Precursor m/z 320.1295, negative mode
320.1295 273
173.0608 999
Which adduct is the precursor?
[M-H]-
Formula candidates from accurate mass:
C20H19NO3 (+0.9 ppm), C10H17F6N5 (-6.3 ppm), C11H22F3NO6 (-9.8 ppm); 40 CHNOPSFCl formulas within 10 ppm
Empirical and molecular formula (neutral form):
C20H19NO3
Composition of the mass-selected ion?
C20H18NO3-
Structural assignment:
Cc1ccc(C)c(NC(=O)c2cc(=O)c3cc(C)cc(C)c3o2)c1
Assigned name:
N-(2,5-dimethylphenyl)-6,8-dimethyl-4-oxo-4H-chromene-2-carboxamide
MS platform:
Bruker timsTOF Pro 2
Which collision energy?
20 eV
CCS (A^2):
183.9
